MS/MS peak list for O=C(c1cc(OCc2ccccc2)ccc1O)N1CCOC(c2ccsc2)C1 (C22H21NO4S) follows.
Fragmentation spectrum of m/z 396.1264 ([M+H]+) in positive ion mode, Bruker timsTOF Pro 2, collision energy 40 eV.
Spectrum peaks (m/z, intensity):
ions = [(72.045,16),(91.055,96),(97.011,6),(110.990,7),(111.026,5),(125.030,8),(153.071,6),(170.064,80),(171.073,16),(181.065,23),(209.060,5),(227.070,100)]
CCS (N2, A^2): 194.2
